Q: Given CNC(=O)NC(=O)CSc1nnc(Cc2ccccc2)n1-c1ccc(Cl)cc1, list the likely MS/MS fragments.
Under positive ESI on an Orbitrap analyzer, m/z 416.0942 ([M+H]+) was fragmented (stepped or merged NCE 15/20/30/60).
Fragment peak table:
91.0537(0.657) C7H7+,115.0536(0.108),117.0693(0.078),118.0646(0.022),145.0755(0.184),300.0357(0.078) C15H11ClN3S+,301.0433(0.026),342.0457(0.054) C17H13ClN3OS+,385.0515(1.000) C18H14ClN4O2S+,416.0936(0.025) C19H19ClN5O2S+
